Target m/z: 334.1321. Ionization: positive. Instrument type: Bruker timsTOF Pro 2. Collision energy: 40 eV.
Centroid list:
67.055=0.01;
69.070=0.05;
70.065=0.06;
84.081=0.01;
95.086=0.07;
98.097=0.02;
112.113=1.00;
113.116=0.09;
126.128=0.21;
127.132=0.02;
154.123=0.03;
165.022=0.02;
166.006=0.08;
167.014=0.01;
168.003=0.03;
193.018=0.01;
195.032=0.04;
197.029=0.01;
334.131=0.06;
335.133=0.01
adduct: [M+H]+
precursor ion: C17H21ClN3O2+
fragments: 126.128 C8H16N+, 112.113 C7H14N+, 95.086 C7H11+
formula: C17H20ClN3O2
groups: amide; benzene ring; piperidine; pyrimidine; aryl chloride
smiles: CC1CCCC(C)N1C(=O)Cn1cnc2ccc(Cl)cc2c1=O
